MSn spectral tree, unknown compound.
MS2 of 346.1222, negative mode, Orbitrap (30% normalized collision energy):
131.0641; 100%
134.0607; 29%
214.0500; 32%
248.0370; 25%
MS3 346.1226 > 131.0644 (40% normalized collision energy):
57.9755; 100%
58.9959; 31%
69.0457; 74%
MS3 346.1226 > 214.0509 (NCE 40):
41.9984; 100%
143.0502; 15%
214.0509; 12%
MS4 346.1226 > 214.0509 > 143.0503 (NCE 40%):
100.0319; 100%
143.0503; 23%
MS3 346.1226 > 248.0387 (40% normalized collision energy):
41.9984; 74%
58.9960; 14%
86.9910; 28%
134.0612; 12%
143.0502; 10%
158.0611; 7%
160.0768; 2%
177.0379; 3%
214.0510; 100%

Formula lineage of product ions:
C17H20N3O3S- -(C12H9NO3)-> C5H11N2S-
C17H20N3O3S- -(C5H12N2S)-> C12H8NO3-
C17H20N3O3S- -(C5H10N2)-> C12H10NO3S-
Question: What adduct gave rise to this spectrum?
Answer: [M-H]-
Question: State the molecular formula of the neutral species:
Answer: C17H21N3O3S
Question: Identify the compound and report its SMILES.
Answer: C(C)(=O)c1ccc(NC(=O)CC2SC(=NCC)N(CC)C2=O)cc1
